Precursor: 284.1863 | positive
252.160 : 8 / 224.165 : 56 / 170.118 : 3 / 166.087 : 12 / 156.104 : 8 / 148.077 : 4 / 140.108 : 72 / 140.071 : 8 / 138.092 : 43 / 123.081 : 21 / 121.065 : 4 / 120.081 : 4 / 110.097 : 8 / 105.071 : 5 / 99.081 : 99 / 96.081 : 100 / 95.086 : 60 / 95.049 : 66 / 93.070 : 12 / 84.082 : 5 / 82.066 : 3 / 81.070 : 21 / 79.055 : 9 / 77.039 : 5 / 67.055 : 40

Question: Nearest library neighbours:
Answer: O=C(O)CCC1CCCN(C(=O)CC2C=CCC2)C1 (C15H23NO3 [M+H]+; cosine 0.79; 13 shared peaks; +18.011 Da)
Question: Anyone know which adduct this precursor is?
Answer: [M+H]+
Question: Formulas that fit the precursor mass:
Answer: C12H26FNO5 (-1.7 ppm), C15H25NO4 (+2.3 ppm), C9H26N5O3P (+6.0 ppm), C8H22FN7O3 (+7.8 ppm); 11 CHNOPSFCl formulas within 10 ppm
Question: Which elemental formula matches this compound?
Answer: C15H25NO4
Question: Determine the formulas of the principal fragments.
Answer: 140.108 C8H14NO+; 99.081 C6H11O+; 96.081 C6H10N+; 95.086 C7H11+; 95.049 C6H7O+
Question: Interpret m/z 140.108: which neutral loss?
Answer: C7H12O3
Question: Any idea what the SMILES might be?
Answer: C1C(CCC(=O)O)CCCN1C(=O)C1(COC)CCC1
Question: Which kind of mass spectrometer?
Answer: Bruker timsTOF Pro 2
Question: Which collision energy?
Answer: 40 eV
Question: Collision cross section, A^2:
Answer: 162.9
